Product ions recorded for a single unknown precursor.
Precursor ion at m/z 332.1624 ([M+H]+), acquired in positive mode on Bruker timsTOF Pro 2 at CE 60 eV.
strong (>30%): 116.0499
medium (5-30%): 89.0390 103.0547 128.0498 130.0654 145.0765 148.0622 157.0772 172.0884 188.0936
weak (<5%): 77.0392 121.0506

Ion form [M+H]+; neutral M computed as 332.1624 - 1.0073 = 331.1551.
Only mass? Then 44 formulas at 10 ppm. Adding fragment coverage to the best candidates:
C18H17N7 +1.8 ppm, 100%
C17H22ClN5 -3.8 ppm, 100%
C17H21N3O4 +5.8 ppm, 100%
Tie-break: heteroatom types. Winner C18H17N7 (+1.8 ppm, RDBE 14); runner-up C17H22ClN5 needs more element kinds.
Annotated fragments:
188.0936 C9H10N5+, loss of C9H8N2
157.0772 C10H9N2+, loss of C8H9N5
148.0622 C6H6N5+, loss of C12H12N2
145.0765 C9H9N2+, loss of C9H9N5
128.0498 C9H6N+, loss of C9H12N6
Structural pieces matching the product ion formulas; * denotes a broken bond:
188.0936 *CNc1ncnc2c1ncn2C1CC1
157.0772 *Cc1nc(C)c2ccccc2n1
148.0622 *CNc1ncnc2c1ncn2*
145.0765 *c1nc(C)c2ccccc2n1
Best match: 9-cyclopropyl-N-[(4-methylquinazolin-2-yl)methyl]-9H-purin-6-amine (C18H17N7), SMILES Cc1nc(CNc2ncnc3c2ncn3C2CC2)nc2ccccc12
